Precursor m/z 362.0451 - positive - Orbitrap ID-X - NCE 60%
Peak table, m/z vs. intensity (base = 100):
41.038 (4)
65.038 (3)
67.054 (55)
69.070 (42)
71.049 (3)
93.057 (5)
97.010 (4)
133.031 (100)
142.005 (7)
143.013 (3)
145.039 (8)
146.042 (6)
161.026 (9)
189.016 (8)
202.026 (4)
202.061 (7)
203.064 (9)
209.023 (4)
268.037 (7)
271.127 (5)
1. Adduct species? [M+H]+
2. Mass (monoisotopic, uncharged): 361.0387
3. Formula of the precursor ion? C14H17ClNO6S+
4. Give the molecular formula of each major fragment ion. 268.037 C12H11ClNO4+, 161.026 C6H9O3S+, 133.031 C5H9O2S+, 69.070 C5H9+, 67.054 C5H7+
5. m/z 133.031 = C5H9O2S+
6. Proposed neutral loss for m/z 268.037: C2H6O2S
7. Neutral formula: C14H16ClNO6S
8. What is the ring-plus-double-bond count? 7
9. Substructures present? carboxylic acid; amide; sulfone; benzene ring; aryl chloride
10. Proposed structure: C(=O)(CC1CCS(=O)(=O)C1)Nc1ccc(OCC(=O)O)c(Cl)c1
